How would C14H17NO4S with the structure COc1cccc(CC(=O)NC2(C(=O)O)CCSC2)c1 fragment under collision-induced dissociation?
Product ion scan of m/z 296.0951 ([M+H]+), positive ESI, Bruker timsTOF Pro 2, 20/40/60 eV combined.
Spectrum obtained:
m/z 77.039 intensité 9 [C6H5+]
m/z 85.011 intensité 18 [C4H5S+]
m/z 87.026 intensité 12 [C4H7S+]
m/z 91.054 intensité 26 [C7H7+]
m/z 102.037 intensité 28 [C4H8NS+]
m/z 121.065 intensité 100 [C8H9O+]
m/z 131.016 intensité 29 [C5H7O2S+]
m/z 148.043 intensité 63 [C5H10NO2S+]
